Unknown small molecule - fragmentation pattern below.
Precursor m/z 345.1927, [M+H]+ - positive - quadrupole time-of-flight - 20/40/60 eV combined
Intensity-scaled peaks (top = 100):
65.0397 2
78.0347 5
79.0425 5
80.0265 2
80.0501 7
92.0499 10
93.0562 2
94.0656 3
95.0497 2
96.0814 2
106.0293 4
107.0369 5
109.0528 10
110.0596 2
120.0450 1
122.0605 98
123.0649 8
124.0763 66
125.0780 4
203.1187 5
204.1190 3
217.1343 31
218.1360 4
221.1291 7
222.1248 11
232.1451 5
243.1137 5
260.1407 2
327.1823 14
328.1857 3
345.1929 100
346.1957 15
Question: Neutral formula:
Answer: C18H24N4O3
Question: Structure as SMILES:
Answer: c1(C2CC2)noc(CC2(O)CCCN(Cc3cncc(OC)c3)C2)n1
Question: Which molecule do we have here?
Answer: 3-[(3-cyclopropyl-1,2,4-oxadiazol-5-yl)methyl]-1-[(5-methoxypyridin-3-yl)methyl]piperidin-3-ol
